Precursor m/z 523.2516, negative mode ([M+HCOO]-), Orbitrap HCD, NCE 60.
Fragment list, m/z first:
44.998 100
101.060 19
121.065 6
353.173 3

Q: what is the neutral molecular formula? C27H36F2O5. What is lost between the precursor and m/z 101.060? C23H28F2O5. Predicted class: Lipids and lipid-like molecules > Steroids and steroid derivatives > Pregnane steroids. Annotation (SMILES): CCCCC(=O)OCC(=O)C1C(C)CC2C3CC(F)C4=CC(=O)C=CC4(C)C3(F)C(O)CC21C. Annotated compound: diflucortolone valerate.
